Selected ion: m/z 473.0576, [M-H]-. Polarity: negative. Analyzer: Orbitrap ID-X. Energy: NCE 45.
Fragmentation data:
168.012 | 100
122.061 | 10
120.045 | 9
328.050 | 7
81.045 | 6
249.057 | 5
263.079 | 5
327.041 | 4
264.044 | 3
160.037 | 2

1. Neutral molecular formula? C18H17F3N4O4S2
2. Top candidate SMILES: Cc1ccc(NS(=O)(=O)c2ccn(C)n2)cc1S(=O)(=O)Nc1cccc(C(F)(F)F)c1
